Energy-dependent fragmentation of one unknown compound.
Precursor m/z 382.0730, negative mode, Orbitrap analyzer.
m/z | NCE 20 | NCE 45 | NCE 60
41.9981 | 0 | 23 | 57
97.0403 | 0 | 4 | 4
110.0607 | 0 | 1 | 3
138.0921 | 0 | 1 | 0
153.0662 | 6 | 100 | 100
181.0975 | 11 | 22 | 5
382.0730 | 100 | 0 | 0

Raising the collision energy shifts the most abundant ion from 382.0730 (C17H18Cl2N3O3-) to 153.0662 (C7H9N2O2-).
What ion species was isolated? [M-H]-. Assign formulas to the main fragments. 181.0975 C9H13N2O2-; 153.0662 C7H9N2O2-; 41.9981 CNO-. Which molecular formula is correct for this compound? C17H19Cl2N3O3. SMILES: CC(C(=O)NCc1ccc(Cl)cc1Cl)N1C(=O)NC2(CCCC2)C1=O.
